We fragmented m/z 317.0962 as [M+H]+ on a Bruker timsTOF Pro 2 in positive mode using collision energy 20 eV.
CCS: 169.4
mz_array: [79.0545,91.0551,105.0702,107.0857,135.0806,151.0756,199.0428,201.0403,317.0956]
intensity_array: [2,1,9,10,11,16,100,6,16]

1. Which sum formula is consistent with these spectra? C16H16N2O3S
2. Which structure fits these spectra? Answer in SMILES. COc1cc(C)c(C)cc1S(=O)(=O)n1cnc2ccccc21
